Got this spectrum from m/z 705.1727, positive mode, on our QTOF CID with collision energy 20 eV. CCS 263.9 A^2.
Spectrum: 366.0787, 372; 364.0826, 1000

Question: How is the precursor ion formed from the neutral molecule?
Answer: [2M+Na]+
Question: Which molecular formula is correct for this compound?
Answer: C18H16ClN3O2
